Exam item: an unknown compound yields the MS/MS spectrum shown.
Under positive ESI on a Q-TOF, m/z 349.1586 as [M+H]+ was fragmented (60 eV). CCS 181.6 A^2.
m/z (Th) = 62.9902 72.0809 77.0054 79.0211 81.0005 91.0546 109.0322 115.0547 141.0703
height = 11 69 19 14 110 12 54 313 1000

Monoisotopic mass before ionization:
348.1508
Annotated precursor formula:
C18H25N2O3S+
What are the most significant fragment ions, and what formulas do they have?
141.0703 C11H9+, 81.0005 CH5O2S+, 72.0809 C4H10N+
Can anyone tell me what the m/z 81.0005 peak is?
CH5O2S+
Precursor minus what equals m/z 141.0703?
C7H16N2O3S
Deduce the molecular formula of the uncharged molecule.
C18H24N2O3S
What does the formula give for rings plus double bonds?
8
What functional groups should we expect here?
sulfone, urea, benzene ring
Write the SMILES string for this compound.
CCS(=O)(=O)CC(C)N(C)C(=O)NCc1cccc2ccccc12
